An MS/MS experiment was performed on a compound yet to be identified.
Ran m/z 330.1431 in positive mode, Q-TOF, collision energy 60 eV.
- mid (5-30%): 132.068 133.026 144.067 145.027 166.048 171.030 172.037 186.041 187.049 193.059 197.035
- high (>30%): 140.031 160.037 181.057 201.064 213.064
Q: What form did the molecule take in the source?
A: [M+H]+
Q: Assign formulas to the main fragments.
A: 213.064 C10H8F3N2+, 201.064 C9H8F3N2+, 181.057 C9H7F2N2+, 144.067 C9H8N2+, 132.068 C8H8N2+
Q: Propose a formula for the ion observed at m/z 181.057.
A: C9H7F2N2+
Q: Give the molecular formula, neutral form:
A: C15H18F3N3O2
Q: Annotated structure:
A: Cn1c(CNCC2(CO)COC2)nc2cc(C(F)(F)F)ccc21
